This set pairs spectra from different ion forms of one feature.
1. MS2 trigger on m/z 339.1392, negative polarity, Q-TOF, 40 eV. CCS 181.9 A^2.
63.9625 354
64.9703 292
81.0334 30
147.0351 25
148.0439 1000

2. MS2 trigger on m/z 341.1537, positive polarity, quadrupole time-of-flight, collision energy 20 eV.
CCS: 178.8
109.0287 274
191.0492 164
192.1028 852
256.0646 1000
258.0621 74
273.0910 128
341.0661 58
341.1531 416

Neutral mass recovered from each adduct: 340.1465 from 339.1392 as [M-H]-, 340.1464 from 341.1537 as [M+H]+.
- What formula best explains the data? C16H24N2O4S
- Which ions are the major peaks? from the [M-H]- precursor, 148.0439 C5H10NO2S-, 81.0334 C5H5O-, 64.9703 HO2S-, 63.9625 O2S-
- Write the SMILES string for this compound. Cc1ccc(C(=O)N2CCCC(S(=O)(=O)NC3CCCC3)C2)o1
- Best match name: N-cyclopentyl-1-(5-methylfuran-2-carbonyl)piperidine-3-sulfonamide
